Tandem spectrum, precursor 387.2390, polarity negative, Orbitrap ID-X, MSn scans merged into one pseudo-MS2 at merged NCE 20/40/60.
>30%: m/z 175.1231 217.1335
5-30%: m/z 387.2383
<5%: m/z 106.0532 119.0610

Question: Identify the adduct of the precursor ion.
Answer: [M-H]-
Question: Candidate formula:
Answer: C21H32N4O3
Question: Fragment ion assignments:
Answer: 217.1335 C13H17N2O-; 175.1231 C11H15N2-
Question: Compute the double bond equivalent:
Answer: 8
Question: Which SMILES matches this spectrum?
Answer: CC(=O)Nc1ccc(C(=O)NCCCN2CCOCC2)c(N2CCCCC2)c1
Question: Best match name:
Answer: 4-ACETAMIDO-N-[3-(MORPHOLIN-4-YL)PROPYL]-2-(PIPERIDIN-1-YL)BENZAMIDE
